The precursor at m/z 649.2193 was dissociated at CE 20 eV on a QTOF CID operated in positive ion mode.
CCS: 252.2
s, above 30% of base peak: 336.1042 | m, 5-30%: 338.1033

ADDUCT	[2M+Na]+
FORMULA	C15H20FNO3S
PRECURSOR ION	C30H40F2N2NaO6S2+
